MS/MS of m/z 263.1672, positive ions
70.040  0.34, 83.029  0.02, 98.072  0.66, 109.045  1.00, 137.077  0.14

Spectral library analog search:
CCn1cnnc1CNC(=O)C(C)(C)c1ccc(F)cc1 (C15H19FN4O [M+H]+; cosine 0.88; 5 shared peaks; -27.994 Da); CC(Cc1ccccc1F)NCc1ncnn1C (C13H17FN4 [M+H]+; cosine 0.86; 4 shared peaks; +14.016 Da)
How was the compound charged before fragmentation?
[M+H]+
Anyone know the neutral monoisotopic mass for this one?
262.1594
Formula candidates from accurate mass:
C13H26O3S (-1.3 ppm), C14H19FN4 (+2.1 ppm), C13H24ClFN2 (-4.9 ppm), C13H23FO4 (+7.2 ppm); 6 CHNOPSFCl formulas within 10 ppm
Formula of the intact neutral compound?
C14H19FN4
Tentative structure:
CCn1cnnc1CNC(C)Cc1ccc(F)cc1
Instrument:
Bruker timsTOF Pro 2
Which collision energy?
40 eV
CCS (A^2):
156.8
